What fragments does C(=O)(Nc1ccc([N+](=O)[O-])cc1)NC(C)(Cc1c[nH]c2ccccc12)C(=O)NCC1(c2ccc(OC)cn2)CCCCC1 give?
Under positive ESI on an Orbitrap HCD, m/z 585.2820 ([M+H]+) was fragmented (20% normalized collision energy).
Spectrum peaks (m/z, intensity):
pic 221.165 intensité 100 <C13H21N2O+>, pic 421.261 intensité 67 <C25H33N4O2+>, pic 585.282 intensité 25 <C32H37N6O5+>, pic 247.144 intensité 14 <C14H19N2O2+>, pic 173.108 intensité 11 <C11H13N2+>, pic 290.187 intensité 11 <C16H24N3O2+>, pic 447.240 intensité 6 <C26H31N4O3+>, pic 404.234 intensité 5 <C25H30N3O2+>, pic 201.102 intensité 4 <C12H13N2O+>, pic 204.139 intensité 3 <C13H18NO+>
